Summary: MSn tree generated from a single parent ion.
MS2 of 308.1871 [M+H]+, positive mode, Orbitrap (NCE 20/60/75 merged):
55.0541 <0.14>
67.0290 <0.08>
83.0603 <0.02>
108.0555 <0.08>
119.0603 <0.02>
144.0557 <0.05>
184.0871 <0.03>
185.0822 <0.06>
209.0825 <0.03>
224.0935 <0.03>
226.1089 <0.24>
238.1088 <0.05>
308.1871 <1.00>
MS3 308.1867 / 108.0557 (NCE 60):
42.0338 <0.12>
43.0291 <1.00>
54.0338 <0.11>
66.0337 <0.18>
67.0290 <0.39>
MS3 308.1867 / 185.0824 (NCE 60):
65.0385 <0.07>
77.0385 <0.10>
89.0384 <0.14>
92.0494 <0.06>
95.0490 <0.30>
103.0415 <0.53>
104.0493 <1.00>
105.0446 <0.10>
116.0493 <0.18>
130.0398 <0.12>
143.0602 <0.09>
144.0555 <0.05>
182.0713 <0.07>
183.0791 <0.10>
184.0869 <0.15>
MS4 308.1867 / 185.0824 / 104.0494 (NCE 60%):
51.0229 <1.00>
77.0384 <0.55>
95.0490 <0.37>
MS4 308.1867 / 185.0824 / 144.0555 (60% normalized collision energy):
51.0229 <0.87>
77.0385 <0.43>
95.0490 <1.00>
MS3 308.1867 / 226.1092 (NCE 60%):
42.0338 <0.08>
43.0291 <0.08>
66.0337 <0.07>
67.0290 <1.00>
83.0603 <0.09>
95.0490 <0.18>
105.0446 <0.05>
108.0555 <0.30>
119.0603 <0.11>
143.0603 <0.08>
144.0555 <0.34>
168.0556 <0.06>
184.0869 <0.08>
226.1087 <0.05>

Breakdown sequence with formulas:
C18H22N5+, minus C8H13N gives C10H9N4+, minus C2H3N gives C8H6N3+
C18H22N5+, minus C6H10 gives C12H12N5+
Formula: C18H21N5
Smiles: c12nc(C)cc(N3CCCCC3C)n1nc(-c1ccccc1)n2
Name: 2-METHYL-1-{5-METHYL-2-PHENYL-[1,2,4]TRIAZOLO[1,5-A]PYRIMIDIN-7-YL}PIPERIDINE
